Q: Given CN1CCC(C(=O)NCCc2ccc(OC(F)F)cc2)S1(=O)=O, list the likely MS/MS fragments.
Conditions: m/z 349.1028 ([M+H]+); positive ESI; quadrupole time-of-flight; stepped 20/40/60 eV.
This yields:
major, over 30%: m/z 329.098 [C14H18FN2O4S+]	171.063 [C9H9F2O+]	121.066
moderate, 5 to 30%: m/z 309.091 [C14H17N2O4S+]	269.147 [C14H19F2N2O+]	245.129 [C14H17N2O2+]	229.134	204.103	175.054	146.028	131.051	123.061	103.055	102.039	89.007 [C3H5OS+]	77.040
